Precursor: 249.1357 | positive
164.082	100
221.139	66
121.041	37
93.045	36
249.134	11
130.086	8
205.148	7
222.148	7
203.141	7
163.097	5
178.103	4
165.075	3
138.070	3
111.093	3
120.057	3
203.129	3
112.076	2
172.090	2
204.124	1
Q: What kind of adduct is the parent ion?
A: [M+H]+
Q: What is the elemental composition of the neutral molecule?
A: C12H16N4O2
Q: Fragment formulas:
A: 221.139 C11H17N4O+, 164.082 C8H10N3O+, 121.041 C6H5N2O+
Q: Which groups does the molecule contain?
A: amide, lactam, pyridine, piperazine
Q: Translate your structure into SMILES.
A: CCC1C(=O)NCCN1C(=O)c1cccc(N)n1
Q: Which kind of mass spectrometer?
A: Bruker timsTOF Pro 2
Q: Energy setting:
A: 20 eV
Q: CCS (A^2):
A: 157.6
